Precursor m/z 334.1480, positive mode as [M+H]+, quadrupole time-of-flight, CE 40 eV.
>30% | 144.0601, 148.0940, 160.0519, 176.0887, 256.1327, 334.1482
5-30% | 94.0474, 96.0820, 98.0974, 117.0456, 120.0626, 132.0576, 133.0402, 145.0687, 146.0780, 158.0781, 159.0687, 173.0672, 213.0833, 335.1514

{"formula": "C16H17F2N5O", "smiles": "FC(F)CN1CCC(c2nc(-c3ccn4cncc4c3)no2)CC1", "name": "1-(2,2-difluoroethyl)-4-(3-{imidazo[1,5-a]pyridin-7-yl}-1,2,4-oxadiazol-5-yl)piperidine"}
